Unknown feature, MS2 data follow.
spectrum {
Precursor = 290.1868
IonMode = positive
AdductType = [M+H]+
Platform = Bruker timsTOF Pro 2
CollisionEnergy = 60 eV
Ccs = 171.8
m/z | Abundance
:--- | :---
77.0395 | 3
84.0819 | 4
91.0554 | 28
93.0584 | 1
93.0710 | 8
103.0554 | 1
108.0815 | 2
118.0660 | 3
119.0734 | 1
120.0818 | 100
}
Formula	C16H23N3O2
Smiles	Cc1cccc(N(CCC(N)=O)C(=O)CNCC2CC2)c1
Name	3-{2-[(cyclopropylmethyl)amino]-N-(3-methylphenyl)acetamido}propanamide
